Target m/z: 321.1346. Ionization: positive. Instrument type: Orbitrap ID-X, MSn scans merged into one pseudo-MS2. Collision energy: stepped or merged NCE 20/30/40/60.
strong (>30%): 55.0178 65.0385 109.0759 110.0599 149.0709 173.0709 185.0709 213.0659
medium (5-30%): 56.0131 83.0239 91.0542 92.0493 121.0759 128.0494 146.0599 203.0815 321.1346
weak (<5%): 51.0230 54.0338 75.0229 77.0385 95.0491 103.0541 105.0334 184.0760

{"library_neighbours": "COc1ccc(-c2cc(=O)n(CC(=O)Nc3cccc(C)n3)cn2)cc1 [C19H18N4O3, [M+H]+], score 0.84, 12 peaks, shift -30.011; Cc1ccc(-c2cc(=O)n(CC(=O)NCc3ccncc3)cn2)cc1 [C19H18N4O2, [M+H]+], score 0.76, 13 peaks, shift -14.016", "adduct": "[M+H]+", "candidate_formulas": "C18H16N4O2 (0.0 ppm), C8H22F2N6OS2 (+2.7 ppm), C13H19F3N4S (-2.9 ppm), C17H20O6 (+4.2 ppm), C7H19ClF2N8O2 (-4.5 ppm); 27 CHNOPSFCl formulas within 5 ppm", "formula": "C18H16N4O2", "fragments": "213.0659 C12H9N2O2+, 149.0709 C8H9N2O+, 109.0759 C6H9N2+", "smiles": "c1(NC(=O)Cn2cnc(-c3ccccc3)cc2=O)ncccc1C"}
